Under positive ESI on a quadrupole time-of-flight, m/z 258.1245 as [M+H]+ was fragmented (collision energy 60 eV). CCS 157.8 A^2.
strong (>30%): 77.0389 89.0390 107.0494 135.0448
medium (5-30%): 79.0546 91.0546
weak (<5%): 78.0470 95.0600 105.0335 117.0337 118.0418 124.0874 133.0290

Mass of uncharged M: 257.1164. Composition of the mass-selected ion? C14H16N3O2+. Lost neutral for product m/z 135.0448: C6H9N3. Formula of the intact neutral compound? C14H15N3O2. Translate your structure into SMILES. Cc1cc(C)nc(NCc2cccc(C(=O)O)c2)n1.
